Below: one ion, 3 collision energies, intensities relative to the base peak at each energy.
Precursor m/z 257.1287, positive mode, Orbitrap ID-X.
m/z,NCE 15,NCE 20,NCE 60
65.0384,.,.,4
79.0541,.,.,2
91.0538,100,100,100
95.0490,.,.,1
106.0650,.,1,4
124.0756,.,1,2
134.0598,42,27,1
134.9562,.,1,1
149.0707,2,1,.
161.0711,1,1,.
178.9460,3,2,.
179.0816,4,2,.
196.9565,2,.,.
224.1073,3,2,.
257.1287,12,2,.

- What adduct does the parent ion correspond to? [M+H]+
- Major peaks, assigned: 134.0598 C8H8NO+; 91.0538 C7H7+
- Which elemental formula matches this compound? C15H16N2O2
- In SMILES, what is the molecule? Cc1ccc(C(=O)NO)cc1NCc1ccccc1
- Give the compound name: TH34
